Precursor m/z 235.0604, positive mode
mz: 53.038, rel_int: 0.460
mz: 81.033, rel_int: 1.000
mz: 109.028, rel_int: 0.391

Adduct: [M+H]+
Formula: C12H10O5
Fragments: 109.028 C6H5O2+, 81.033 C5H5O+, 53.038 C4H5+
Smiles: O=Cc1ccc(COCc2ccc(C=O)o2)o1
Name: Cirsiumaldehyde
Instrument: Orbitrap ID-X
Collision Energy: NCE 60%
